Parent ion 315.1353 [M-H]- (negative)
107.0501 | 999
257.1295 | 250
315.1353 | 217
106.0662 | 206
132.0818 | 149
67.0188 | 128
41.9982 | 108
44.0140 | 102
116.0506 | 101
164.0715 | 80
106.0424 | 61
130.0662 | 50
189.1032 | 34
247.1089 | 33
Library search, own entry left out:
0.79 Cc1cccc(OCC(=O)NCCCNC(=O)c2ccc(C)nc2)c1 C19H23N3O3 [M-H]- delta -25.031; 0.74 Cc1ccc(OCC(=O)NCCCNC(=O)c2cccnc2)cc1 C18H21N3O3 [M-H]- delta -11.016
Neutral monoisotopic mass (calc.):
316.1423
What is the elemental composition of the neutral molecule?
C17H20N2O4
What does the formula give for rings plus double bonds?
9
SMILES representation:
C(CCNC(=O)COc1ccccc1C)NC(=O)c1ccco1
Instrument:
Orbitrap ID-X, MSn scans merged into one pseudo-MS2
Collision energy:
NCE 20/30/40/60 merged
